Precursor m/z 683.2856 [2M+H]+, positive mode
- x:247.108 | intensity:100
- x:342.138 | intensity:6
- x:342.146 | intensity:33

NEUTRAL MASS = 341.1376
FORMULA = C18H19N3O4
FRAGMENTS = 342.146 C18H20N3O4+; 247.108 C13H15N2O3+
NAME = 4-[(2S,4R)-4-methoxy-2-[(pyridin-3-yloxy)methyl]pyrrolidine-1-carbonyl]-5-methylfuran-2-carbonitrile
SMILES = COC1CC(COc2cccnc2)N(C(=O)c2cc(C#N)oc2C)C1
INSTRUMENT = Bruker timsTOF Pro 2
COLLISION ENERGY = 40 eV
CCS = 245.1
